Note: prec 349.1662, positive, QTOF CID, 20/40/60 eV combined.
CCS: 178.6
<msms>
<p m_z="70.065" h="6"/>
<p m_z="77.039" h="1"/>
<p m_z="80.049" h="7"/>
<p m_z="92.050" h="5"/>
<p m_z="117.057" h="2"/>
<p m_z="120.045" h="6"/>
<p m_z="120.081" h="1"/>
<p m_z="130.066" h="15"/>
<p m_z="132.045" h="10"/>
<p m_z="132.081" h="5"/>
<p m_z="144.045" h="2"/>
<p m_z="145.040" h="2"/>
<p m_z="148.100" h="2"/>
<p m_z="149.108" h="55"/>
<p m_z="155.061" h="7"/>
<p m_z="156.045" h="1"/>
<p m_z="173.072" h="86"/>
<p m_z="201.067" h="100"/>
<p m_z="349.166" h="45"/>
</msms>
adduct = [M+H]+
precursor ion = C20H21N4O2+
diagnostic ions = 70.065 = pyrrolinium (proline/pyrrolidine immonium)
formula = C20H20N4O2
rdbe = 13
smiles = O=C(CCc1nc2ccccc2c(=O)[nH]1)N1CCCC1c1ccncc1
